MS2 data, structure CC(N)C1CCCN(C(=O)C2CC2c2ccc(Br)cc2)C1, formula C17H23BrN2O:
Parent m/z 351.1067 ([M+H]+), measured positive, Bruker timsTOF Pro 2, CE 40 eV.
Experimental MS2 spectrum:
112.113 = 19 = C7H14N+
116.063 = 7 = C9H8+
144.058 = 100 = C10H8O+
222.975 = 3 = C10H8BrO+
334.081 = 2 = C17H21BrNO+
Ion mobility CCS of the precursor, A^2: 183.6
